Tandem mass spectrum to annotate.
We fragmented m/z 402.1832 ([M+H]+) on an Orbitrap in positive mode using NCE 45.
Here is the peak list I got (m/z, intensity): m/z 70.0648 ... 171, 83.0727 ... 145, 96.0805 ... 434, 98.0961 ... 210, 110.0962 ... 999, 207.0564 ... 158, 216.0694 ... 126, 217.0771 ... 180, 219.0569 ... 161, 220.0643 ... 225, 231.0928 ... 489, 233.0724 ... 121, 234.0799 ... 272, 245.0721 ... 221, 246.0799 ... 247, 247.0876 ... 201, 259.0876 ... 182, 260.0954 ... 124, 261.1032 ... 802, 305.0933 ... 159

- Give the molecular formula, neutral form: C21H24FN3O4
- Candidate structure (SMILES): COc1c(N2CC3CCCNC3C2)c(F)cc2c(=O)c(C(=O)O)cn(C3CC3)c12
- Assigned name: Moxifloxacin
